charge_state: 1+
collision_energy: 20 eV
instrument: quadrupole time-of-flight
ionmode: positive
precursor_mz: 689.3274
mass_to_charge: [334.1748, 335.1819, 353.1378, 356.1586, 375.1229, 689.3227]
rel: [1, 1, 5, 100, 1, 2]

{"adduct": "[2M+Na]+", "formula": "C17H23N3O4", "fragments": "356.1586 C17H23N3NaO4+"}
